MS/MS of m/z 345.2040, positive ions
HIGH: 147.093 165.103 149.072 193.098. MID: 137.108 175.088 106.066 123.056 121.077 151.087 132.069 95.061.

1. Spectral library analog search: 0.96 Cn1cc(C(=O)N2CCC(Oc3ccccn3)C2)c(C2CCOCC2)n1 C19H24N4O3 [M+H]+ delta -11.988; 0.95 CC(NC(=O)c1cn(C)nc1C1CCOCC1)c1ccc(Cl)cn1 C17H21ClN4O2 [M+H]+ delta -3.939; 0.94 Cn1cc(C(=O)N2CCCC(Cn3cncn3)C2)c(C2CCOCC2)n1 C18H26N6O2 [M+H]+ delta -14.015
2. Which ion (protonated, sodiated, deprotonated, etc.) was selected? [M+H]+
3. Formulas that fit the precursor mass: C17H24N6O2 (+1.9 ppm), C22H29FS (-2.0 ppm), C15H29N4O3P (-2.9 ppm), C19H33ClOS (+7.7 ppm), C10H29N6O5P (+8.8 ppm); 39 CHNOPSFCl formulas within 10 ppm
4. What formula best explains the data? C17H24N6O2
5. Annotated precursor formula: C17H25N6O2+
6. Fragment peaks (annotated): 193.098 C10H13N2O2+; 175.088 C10H11N2O+; 165.103 C9H13N2O+; 149.072 C8H9N2O+; 147.093 C9H11N2+; 137.108 C8H13N2+; 123.056 C6H7N2O+; 106.066 C7H8N+
7. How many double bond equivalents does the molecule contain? 9
8. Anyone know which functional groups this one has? amide, piperidine, pyrazole
9. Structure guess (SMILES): Cn1cc(C(=O)N2CCCC(n3ccnn3)C2)c(C2CCOCC2)n1
10. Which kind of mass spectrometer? Bruker timsTOF Pro 2
11. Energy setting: 40 eV
12. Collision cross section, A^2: 175.0
